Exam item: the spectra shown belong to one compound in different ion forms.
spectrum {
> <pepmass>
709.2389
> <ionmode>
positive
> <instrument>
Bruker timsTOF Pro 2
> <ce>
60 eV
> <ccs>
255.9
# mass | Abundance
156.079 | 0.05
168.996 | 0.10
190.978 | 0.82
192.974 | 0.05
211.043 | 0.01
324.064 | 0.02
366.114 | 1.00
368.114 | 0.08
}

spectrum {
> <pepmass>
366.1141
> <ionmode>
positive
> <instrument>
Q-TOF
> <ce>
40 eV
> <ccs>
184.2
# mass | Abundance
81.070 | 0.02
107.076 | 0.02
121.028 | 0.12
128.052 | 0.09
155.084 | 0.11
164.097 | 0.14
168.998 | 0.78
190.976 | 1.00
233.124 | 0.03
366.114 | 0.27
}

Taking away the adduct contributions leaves 343.1248 from 709.2389 as [2M+Na]+; 343.1249 from 366.1141 as [M+Na]+.
Formula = C19H21NO3S
Fragments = from the [M+Na]+ precursor, 190.976 C7H4NaO3S+
Smiles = CC1CN(C(=O)c2ccccc2S(=O)(=O)C(C)C)c2ccccc21
